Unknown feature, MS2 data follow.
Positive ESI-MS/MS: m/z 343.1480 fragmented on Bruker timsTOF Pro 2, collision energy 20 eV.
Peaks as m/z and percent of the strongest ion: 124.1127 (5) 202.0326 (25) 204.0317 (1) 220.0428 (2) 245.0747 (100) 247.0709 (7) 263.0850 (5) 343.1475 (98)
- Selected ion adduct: [M+H]+
- Formula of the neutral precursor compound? C19H22N2O2S
- What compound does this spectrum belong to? 4-(2-benzyl-1,3-thiazole-4-carbonyl)-octahydro-2H-1,4-benzoxazine
- Candidate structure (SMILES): C(=O)(c1csc(Cc2ccccc2)n1)N1CCOC2CCCCC21
